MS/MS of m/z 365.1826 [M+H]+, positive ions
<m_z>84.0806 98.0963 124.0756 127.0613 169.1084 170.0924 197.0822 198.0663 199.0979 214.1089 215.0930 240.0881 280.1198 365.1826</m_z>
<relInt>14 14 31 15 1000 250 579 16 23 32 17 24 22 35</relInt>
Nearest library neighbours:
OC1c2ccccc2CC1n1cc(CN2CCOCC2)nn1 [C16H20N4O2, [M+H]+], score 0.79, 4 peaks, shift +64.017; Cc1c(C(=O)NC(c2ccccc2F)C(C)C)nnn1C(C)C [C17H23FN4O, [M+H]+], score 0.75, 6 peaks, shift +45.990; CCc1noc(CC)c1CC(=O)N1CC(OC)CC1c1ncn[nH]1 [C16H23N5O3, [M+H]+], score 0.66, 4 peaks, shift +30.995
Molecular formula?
C18H20N8O
Elucidated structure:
Cc1c(C(=O)Nc2[nH]nc3c2c(-c2ccccc2)nn3C)nnn1C(C)C
MS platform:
Orbitrap ID-X
Energy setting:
NCE 20
